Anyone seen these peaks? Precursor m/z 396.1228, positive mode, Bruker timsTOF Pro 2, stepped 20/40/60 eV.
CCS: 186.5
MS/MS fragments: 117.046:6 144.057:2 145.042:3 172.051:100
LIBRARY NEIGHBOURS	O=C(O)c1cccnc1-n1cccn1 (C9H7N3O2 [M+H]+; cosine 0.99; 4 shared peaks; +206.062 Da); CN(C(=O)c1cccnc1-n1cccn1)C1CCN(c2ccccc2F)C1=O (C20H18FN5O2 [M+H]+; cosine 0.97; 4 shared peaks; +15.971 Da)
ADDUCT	[M+H]+
CANDIDATE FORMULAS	C20H18ClN5O2 (+1.6 ppm), C16H16F3N7S (+3.9 ppm), C10H21F3N5O6P (-6.7 ppm), C12H19ClFN7O5 (+8.9 ppm), C12H25ClF3N5S2 (-9.3 ppm); 149 CHNOPSFCl formulas within 10 ppm
FORMULA	C20H18ClN5O2
FRAGMENTS	172.051 C9H6N3O+
SMILES	CN(C(=O)c1cccnc1-n1cccn1)C1CCN(c2ccccc2Cl)C1=O
